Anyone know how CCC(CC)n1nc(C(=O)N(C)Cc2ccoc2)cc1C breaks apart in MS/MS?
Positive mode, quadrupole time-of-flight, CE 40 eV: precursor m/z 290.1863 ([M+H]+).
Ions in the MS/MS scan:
81.034:100  95.061:10  109.040:95  133.077:4  161.071:4  163.087:4  179.118:5
